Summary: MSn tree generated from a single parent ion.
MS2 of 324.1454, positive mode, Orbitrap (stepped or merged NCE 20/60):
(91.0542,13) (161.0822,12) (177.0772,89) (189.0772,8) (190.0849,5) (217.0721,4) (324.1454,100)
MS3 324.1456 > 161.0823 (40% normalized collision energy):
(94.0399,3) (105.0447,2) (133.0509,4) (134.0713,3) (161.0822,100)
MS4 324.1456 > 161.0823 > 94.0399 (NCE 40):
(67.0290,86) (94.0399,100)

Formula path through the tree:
C17H18N5O2+ -(C9H9NO2)-> C8H9N4+
Adduct	[M+H]+
Formula	C17H17N5O2
Smiles	O=C(Cn1cnc2nc3n(c2c1=O)CCC3)NCc1ccccc1
Name	N-benzyl-2-(4-oxo-4,6,7,8-tetrahydro-3H-pyrrolo[2,1-f]purin-3-yl)acetamide
